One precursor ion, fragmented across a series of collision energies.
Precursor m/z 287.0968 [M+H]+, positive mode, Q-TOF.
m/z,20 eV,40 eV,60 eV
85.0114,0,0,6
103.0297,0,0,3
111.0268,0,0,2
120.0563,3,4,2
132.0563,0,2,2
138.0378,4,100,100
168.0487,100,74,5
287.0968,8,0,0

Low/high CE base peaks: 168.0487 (C8H10NOS+) / 138.0378 (C7H8NS+).
fragments: 168.0487 C8H10NOS+; 138.0378 C7H8NS+
formula: C14H14N4OS
smiles: N#Cc1cccnc1NCCc1nc2c(s1)COCC2
name: 2-[(2-{4H,6H,7H-pyrano[4,3-d][1,3]thiazol-2-yl}ethyl)amino]pyridine-3-carbonitrile
